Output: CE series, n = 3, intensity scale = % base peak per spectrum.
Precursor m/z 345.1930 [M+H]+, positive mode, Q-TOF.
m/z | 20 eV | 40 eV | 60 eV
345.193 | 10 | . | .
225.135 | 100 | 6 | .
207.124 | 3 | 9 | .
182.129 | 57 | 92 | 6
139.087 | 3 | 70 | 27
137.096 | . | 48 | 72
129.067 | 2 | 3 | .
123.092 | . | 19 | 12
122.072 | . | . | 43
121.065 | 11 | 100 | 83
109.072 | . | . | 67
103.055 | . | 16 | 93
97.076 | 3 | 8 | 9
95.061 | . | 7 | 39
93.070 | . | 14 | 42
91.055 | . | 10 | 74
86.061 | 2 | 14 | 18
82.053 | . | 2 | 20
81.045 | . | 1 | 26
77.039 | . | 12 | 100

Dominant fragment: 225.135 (C10H17N4O2+) at low energy, 77.039 (C6H5+) at high energy.
fragments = 225.135 C10H17N4O2+; 182.129 C9H16N3O+; 139.087 C7H11N2O+; 123.092 C7H11N2+; 122.072 C6H8N3+; 121.065 C8H9O+; 103.055 C8H7+; 95.061 C5H7N2+
formula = C18H24N4O3
smiles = CCn1cc(C2CN(C(=O)NC(C)c3cccc(O)c3)CCO2)cn1
name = 2-(1-ethyl-1H-pyrazol-4-yl)-N-[(1R)-1-(3-hydroxyphenyl)ethyl]morpholine-4-carboxamide
